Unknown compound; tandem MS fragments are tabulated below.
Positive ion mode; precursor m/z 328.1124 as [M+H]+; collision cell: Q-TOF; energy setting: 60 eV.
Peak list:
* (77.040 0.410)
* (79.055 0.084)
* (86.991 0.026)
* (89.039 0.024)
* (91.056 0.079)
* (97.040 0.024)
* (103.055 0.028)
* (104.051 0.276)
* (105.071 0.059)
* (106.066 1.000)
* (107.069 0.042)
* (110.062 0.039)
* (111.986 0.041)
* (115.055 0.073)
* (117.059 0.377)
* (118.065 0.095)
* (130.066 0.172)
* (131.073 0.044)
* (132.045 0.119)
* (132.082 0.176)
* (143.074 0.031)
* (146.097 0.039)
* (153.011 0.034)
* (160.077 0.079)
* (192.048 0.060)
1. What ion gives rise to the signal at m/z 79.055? C6H7+
2. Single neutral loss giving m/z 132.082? C8H8N2O2S
3. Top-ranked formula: C17H17N3O2S
4. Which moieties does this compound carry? lactam; thioether; benzene ring; pyrimidine
5. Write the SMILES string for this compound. O=C1C(Sc2nc(=O)ccn2C2CC2)CCN1c1ccccc1
6. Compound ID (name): 1-cyclopropyl-2-[(2-oxo-1-phenylpyrrolidin-3-yl)sulfanyl]-1,4-dihydropyrimidin-4-one
